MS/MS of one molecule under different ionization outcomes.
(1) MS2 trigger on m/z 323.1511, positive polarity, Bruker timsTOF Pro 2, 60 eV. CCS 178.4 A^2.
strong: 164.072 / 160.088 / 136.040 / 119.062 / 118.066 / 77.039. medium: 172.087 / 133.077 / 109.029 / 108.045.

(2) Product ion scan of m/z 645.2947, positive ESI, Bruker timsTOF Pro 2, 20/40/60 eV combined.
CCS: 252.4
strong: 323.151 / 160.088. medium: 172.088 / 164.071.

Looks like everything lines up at 322.1438 from 323.1511 as [M+H]+; 322.1437 from 645.2947 as [2M+H]+ neutral.
{"formula": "C18H18N4O2", "fragments": "from the [M+H]+ precursor, 164.072 C9H10NO2+, 160.088 C9H10N3+, 136.040 C7H6NO2+, 118.066 C8H8N+, 77.039 C6H5+", "name": "N-[(4-methyl-5-phenyl-4H-1,2,4-triazol-3-yl)methyl]-2,3-dihydro-1,4-benzodioxin-5-amine", "smiles": "Cn1c(CNc2cccc3c2OCCO3)nnc1-c1ccccc1"}
